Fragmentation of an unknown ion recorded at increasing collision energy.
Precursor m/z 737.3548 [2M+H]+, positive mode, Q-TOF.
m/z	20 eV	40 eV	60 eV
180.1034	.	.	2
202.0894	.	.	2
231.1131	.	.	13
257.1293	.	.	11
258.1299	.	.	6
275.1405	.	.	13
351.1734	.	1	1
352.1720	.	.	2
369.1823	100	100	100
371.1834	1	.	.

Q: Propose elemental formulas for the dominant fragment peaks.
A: 369.1823 C21H25N2O4+, 275.1405 C15H19N2O3+, 257.1293 C15H17N2O2+, 231.1131 C13H15N2O2+
Q: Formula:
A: C21H24N2O4
Q: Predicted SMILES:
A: O=C1OCCN1c1cccc2c1CCN(CC(O)COc1ccccc1)C2
